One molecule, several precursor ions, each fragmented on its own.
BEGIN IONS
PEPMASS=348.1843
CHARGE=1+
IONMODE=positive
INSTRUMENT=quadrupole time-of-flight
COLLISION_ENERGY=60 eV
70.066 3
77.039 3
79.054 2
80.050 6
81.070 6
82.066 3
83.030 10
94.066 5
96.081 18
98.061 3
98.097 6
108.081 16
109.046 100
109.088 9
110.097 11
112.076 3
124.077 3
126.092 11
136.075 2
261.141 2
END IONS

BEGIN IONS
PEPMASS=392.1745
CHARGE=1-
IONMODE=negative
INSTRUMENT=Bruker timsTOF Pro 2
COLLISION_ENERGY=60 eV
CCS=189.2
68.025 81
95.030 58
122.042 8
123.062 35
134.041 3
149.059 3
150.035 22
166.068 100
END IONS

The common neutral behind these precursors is 347.1770 from 348.1843 as [M+H]+, 347.1763 from 392.1745 as [M+HCOO]-.
Q: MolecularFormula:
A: C17H22FN5O2
Q: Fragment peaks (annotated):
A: from the [M+H]+ precursor, 126.092 C7H12NO+; 110.097 C7H12N+; 109.046 C7H6F+; 108.081 C7H10N+; 96.081 C6H10N+
Q: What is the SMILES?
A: C1N(CC(=O)NCc2ccc(F)cc2)CCCC1(O)Cn1ccnn1
